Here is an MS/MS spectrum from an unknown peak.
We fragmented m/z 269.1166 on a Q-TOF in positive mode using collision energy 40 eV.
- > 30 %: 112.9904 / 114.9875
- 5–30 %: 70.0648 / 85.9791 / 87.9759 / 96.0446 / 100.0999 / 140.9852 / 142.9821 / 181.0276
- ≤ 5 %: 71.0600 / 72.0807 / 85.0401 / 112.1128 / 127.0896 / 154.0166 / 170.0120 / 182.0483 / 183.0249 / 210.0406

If [M+H]+ is correct, the neutral compound is 269.1166 - 1.0073 = 268.1093 Da.
Of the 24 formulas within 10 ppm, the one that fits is C12H17ClN4O (+0.9 ppm, RDBE 6).
Annotated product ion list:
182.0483 C8H9ClN3+, loss of C4H9NO
181.0276 C7H6ClN4+, loss of C5H12O
170.0120 C6H5ClN3O+, loss of C6H13N
140.9852 C5H2ClN2O+, loss of C7H16N2
112.9904 C4H2ClN2+, loss of C8H16N2O
112.1128 C7H14N+, loss of C5H4ClN3O
100.0999 C5H12N2+, loss of C7H6ClN2O
96.0446 C5H6NO+, loss of C7H12ClN3
70.0648 C4H8N+, loss of C8H10ClN3O; pyrrolinium (proline/pyrrolidine immonium)
Pieces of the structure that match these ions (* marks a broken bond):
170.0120 *CN(*)C(=O)c1ncncc1Cl
140.9852 *C(=O)c1ncncc1Cl
112.9904 *c1ncncc1Cl
100.0999 *CN(*)C1CCNC1
The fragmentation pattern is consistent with CCCN(C(=O)c1ncncc1Cl)C1CCNC1, formula C12H17ClN4O.
